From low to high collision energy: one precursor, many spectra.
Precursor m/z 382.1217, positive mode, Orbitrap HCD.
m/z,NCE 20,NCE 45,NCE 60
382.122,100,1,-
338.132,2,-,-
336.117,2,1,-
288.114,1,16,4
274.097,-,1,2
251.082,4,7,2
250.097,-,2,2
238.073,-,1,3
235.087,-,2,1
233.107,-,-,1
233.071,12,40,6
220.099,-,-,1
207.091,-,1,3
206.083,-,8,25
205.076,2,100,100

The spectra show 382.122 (C20H20N3O3S+) as the strongest signal at low energy, with 205.076 (C14H9N2+) taking its place at high energy.
adduct: [M+H]+
fragments: 288.114 C18H14N3O+, 233.071 C15H9N2O+, 205.076 C14H9N2+
formula: C20H19N3O3S
class: Amino acids, peptides, and analogues
smiles: CSCCC(NC(=O)c1cc(-c2ccccn2)nc2ccccc12)C(=O)O
